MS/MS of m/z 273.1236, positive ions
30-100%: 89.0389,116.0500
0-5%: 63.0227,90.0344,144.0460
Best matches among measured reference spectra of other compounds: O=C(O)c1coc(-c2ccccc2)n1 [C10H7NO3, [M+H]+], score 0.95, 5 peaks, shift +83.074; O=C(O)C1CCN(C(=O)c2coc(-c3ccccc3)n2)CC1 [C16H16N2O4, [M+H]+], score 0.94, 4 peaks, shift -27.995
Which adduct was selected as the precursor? [M+H]+
Computed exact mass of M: 272.1161
Anyone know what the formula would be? C15H16N2O3
Structural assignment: O=C(O)C1CCN(C(=O)c2cccc3cc[nH]c23)CC1
Which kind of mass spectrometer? Bruker timsTOF Pro 2
CE: 60 eV
Collision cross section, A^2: 159.7
